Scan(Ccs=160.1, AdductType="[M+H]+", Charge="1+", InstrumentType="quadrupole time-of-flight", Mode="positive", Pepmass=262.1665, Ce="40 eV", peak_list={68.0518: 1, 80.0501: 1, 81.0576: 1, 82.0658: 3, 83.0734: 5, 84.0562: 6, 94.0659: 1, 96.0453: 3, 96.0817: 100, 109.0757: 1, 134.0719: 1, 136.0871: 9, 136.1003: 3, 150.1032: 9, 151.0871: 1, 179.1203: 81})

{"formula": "C13H19N5O", "groups": "tertiary amine; piperidine", "smiles": "Cc1nc(C2CCCCN2Cc2cc(C)on2)n[nH]1"}
